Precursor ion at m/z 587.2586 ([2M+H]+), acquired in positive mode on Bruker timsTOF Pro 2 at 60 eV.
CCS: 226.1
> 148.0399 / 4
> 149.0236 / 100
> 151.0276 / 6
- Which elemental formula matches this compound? C15H19NO5
- Product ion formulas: 149.0236 C8H5O3+; 148.0399 C8H6NO2+
- Unsaturation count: 7
- Inferred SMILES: CC(C)CN(CCC(=O)O)C(=O)c1cccc2c1OCO2
